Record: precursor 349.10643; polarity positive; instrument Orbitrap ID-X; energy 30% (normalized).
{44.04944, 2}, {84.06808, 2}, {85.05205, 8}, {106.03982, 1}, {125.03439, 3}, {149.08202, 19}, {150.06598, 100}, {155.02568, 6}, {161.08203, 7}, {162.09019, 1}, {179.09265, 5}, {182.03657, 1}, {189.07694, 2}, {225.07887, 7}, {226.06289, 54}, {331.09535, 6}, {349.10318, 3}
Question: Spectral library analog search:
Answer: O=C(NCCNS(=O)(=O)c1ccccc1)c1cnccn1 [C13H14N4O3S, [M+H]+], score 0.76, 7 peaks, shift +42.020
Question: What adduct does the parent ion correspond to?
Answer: [M+H]+
Question: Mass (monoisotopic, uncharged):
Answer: 348.0989
Question: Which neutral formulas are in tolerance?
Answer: C16H17ClN4O3 (+0.7 ppm), C13H26ClFO3S2 (-1.3 ppm), C10H20F3N4O2PS (-1.5 ppm), C15H25O3PS2 (+2.5 ppm), C10H18F2N2O9 (+3.2 ppm); 51 CHNOPSFCl formulas within 5 ppm
Question: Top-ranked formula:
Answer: C16H17ClN4O3
Question: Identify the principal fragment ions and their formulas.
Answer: 226.06289 C11H13ClNO2+; 150.06598 C7H8N3O+; 149.08202 C7H9N4+
Question: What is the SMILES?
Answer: Cc1cc(OCC(=O)NCCNC(=O)c2cnccn2)ccc1Cl
